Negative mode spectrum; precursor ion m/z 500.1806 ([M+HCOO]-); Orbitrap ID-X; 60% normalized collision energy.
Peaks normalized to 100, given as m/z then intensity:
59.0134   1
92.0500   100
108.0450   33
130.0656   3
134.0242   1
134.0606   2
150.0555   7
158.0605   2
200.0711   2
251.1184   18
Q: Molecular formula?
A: C27H25N3O4
Q: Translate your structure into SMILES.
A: CC(=O)N1CC(C(=O)N2c3ccccc3CCC2C(=O)Nc2ccccc2)Oc2ccccc21
